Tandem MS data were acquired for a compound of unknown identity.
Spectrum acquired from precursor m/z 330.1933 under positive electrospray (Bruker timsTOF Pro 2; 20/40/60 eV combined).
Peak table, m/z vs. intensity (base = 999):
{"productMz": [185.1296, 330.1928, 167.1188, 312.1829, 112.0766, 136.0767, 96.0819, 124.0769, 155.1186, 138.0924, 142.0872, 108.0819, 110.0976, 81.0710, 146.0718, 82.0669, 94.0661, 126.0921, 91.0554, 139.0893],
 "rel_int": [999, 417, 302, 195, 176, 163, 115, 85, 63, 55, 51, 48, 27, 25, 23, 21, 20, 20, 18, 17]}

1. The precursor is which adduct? [M+H]+
2. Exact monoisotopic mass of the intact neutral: 329.1852
3. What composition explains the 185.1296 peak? C9H17N2O2+
4. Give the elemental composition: C17H23N5O2
5. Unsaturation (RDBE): 9
6. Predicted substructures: amide; alcohol; tertiary amine; benzene ring; piperidine
7. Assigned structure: CNC(=O)CC1(O)CCCN(Cc2ncnn2-c2ccccc2)C1
